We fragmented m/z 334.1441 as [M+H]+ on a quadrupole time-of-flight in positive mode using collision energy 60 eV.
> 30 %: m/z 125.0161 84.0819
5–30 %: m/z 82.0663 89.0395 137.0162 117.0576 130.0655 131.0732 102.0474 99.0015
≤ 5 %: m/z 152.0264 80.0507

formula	C16H20ClN5O
groups	amide; secondary amine; benzene ring; piperidine; aryl chloride
smiles	CN(Cc1cccc(Cl)c1)C(=O)c1cn(C2CCNCC2)nn1
